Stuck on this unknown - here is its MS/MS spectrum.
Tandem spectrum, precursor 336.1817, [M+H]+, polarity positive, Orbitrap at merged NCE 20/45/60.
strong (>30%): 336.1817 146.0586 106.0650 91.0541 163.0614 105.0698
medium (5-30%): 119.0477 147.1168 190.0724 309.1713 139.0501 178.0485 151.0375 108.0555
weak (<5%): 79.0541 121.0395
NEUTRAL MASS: 335.1746
PRECURSOR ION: C19H22N5O+
FRAGMENTS: 190.0724 C8H8N5O+, 147.1168 C11H15+, 146.0586 C7H6N4+, 121.0395 C6H5N2O+, 106.0650 C7H8N+, 91.0541 C7H7+, 79.0541 C6H7+
DIAGNOSTIC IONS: 91.0541 = benzyl/tropylium
FORMULA: C19H21N5O
RDBE: 12
GROUPS: amide, benzene ring, pyridine
SMILES: n1ccc(C(=O)NC(c2ccccc2)C(C)(C)C)cc1-n1cncn1
